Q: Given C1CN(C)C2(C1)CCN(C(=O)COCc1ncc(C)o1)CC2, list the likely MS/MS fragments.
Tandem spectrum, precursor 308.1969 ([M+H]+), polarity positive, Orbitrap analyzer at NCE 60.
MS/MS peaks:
strong (>30%): 72.0440 [C3H6NO+] 96.0440 [C5H6NO+]
medium (5-30%): 54.0336 [C3H4N+] 67.0538 [C5H7+] 79.0538 [C6H7+]
weak (<5%): 44.0493 [C2H6N+] 68.0492 [C4H6N+] 95.0850 [C7H11+] 110.0596 [C6H8NO+] 145.0755 [C9H9N2+]
